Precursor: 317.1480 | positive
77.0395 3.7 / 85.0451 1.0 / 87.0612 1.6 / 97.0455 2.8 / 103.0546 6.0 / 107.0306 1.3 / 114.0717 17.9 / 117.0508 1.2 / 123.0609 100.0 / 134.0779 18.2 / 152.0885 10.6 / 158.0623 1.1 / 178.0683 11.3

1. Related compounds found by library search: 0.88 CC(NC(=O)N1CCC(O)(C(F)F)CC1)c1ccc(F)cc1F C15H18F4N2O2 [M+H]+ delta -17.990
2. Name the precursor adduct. [M+H]+
3. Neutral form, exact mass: 316.1399
4. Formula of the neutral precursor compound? C15H19F3N2O2
5. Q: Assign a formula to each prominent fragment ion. 134.0779 C6H10F2N+, 123.0609 C8H8F+, 114.0717 C6H9FN+
6. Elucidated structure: Cc1cc(CNC(=O)N2CCC(O)(C(F)F)CC2)ccc1F
7. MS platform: Bruker timsTOF Pro 2
8. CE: 40 eV
9. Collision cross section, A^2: 171.7
